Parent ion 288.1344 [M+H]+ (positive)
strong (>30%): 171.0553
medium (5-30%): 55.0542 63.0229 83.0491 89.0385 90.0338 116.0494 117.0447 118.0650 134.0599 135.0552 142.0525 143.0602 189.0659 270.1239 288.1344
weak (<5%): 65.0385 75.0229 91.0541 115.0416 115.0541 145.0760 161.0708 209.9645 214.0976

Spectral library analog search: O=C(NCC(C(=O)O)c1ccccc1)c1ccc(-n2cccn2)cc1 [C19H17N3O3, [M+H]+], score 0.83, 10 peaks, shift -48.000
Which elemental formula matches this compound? C15H17N3O3
Which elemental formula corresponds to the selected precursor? C15H18N3O3+
Identify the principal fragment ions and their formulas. 270.1239 C15H16N3O2+; 171.0553 C10H7N2O+; 143.0602 C9H7N2+; 116.0494 C8H6N+; 89.0385 C7H5+
Structure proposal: CC(NC(=O)c1ccc(-n2cccn2)cc1)C(C)C(=O)O
Instrument: Orbitrap ID-X, MSn scans merged into one pseudo-MS2
Which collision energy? merged NCE 15/20/40/60
